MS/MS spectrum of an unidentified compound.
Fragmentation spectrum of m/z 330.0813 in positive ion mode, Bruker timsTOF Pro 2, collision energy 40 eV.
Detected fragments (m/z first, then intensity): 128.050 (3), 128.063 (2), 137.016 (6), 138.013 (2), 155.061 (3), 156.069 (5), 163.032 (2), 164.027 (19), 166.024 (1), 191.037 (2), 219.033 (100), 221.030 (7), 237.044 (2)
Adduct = [M+H]+
Formula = C17H13ClFN3O
Smiles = c1(F)ccccc1NC(=O)c1n[nH]c(-c2ccc(Cl)cc2)c1C
